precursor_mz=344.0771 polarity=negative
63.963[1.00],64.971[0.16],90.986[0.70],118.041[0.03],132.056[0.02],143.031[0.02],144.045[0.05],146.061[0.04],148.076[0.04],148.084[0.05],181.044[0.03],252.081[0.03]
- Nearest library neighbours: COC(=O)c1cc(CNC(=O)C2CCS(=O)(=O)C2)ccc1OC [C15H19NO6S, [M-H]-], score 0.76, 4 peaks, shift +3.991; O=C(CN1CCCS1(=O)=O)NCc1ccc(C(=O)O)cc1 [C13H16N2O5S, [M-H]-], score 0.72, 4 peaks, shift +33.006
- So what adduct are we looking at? [M-H]-
- What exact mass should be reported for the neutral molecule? 345.0846
- Give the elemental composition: C15H17F2NO4S
- Exercise: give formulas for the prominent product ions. 90.986 C2H3O2S-; 64.971 HO2S-; 63.963 O2S-
- Which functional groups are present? amide, sulfone, benzene ring
- SMILES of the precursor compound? O=C(NC1CC1c1ccc(OC(F)F)cc1)C1CCS(=O)(=O)C1
- Which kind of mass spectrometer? Bruker timsTOF Pro 2
- Collision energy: 60 eV
- Collision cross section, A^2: 183.8
